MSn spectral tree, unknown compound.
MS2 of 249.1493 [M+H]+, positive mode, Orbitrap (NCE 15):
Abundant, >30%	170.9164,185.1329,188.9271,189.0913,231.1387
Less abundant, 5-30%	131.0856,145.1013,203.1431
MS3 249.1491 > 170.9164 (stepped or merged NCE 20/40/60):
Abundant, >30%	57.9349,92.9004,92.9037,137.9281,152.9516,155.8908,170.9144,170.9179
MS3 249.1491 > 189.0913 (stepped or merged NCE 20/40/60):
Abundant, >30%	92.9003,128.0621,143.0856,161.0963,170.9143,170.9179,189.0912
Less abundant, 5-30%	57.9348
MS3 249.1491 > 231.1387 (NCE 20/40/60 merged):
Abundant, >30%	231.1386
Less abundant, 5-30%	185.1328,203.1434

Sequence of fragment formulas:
C15H21O3+ -(C3H8O)-> C12H13O2+
C15H21O3+ -(H2O)-> C15H19O2+
Predicted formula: C15H20O3. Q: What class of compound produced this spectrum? Prenol lipids / Terpene lactones. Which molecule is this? Arteannuin B. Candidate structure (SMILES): C=C1C(=O)OC23C1CCC(C)C2CCC1(C)OC13.
